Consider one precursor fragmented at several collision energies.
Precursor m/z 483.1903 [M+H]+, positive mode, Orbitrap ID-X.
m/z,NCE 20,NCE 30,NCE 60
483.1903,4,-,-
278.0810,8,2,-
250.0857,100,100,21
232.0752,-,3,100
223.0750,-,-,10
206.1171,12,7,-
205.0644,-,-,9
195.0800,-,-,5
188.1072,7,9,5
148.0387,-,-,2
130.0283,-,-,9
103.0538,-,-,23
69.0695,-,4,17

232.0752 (C16H10NO+) becomes the base peak at high energy, while 250.0857 (C16H12NO2+) holds that role at low energy.
1. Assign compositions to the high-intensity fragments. 250.0857 C16H12NO2+; 232.0752 C16H10NO+; 206.1171 C12H16NO2+; 103.0538 C8H7+; 69.0695 C5H9+
2. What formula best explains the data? C29H26N2O5
3. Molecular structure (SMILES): O(C(=O)C(Cc1ccccc1)N1C(=O)c2ccccc2C1=O)C1C(=O)N(c2ccccc2)CC1(C)C
4. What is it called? 4,4-dimethyl-2-oxo-1-phenyl-3-pyrrolidinyl 2-(1,3-dioxo-1,3-dihydro-2H-isoindol-2-yl)-3-phenylpropanoate
